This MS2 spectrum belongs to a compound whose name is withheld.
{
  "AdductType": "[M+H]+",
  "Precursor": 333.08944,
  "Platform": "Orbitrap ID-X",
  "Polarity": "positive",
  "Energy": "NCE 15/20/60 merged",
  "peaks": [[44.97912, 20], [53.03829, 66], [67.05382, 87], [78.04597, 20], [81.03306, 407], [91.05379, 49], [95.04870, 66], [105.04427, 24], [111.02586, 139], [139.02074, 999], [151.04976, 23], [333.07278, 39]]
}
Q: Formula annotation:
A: C16H16N2O4S
Q: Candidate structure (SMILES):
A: c1cc(S(=O)(=O)c2nc(C)oc2NCc2ccco2)ccc1C
